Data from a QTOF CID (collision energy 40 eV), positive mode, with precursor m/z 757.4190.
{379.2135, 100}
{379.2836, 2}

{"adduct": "[2M+H]+", "formula": "C22H26N4O2", "fragments": "379.2135 C22H27N4O2+"}
